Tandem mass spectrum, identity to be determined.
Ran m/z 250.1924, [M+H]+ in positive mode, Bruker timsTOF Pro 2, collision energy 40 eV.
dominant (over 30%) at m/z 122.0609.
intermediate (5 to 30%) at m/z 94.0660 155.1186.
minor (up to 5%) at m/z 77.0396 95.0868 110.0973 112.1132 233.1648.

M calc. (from [M+H]+): 250.1924 - 1.0073 = 249.1851 Da
The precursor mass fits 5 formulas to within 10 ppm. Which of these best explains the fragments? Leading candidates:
C11H24FN3O2 -0.5 ppm, 3%
C12H28NO2P -2.6 ppm, 3%
C13H28ClNO -3.3 ppm, 0%
C14H23N3O +4.1 ppm, 99%
C11H27N3OS -9.5 ppm, 3%
C14H23N3O was retained as the molecular formula: +4.1 ppm, RDBE 5, best fragment agreement.
Taking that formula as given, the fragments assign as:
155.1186 C8H15N2O+, loss of C6H9N
122.0609 C7H8NO+, loss of C7H16N2
112.1132 C7H14N+, loss of C7H10N2O
94.0660 C6H8N+, loss of C8H16N2O
Output: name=1-[1-(1,5-dimethyl-1H-pyrrole-2-carbonyl)-3-methylpiperidin-2-yl]methanamine; formula=C14H23N3O; smiles=Cc1ccc(C(=O)N2CCCC(C)C2CN)n1C
